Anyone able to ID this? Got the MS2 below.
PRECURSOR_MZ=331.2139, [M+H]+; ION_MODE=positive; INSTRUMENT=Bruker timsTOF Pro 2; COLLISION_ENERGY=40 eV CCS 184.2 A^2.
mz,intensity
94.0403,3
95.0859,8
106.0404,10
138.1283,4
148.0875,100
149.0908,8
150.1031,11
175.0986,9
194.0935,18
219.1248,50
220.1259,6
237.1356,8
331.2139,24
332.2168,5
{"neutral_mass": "330.2056", "precursor_ion": "C18H27N4O2+", "fragments": "219.1248 C11H15N4O+; 194.0935 C9H12N3O2+; 150.1031 C8H12N3+; 148.0875 C8H10N3+; 106.0404 C5H4N3+", "formula": "C18H26N4O2", "rdbe": "8", "groups": "amide; aniline nitrogen; pyrrolidine; pyrimidine", "smiles": "O=C(c1ccnc(N2CCCC2)n1)N1CCOCC2(CCCC2)C1"}
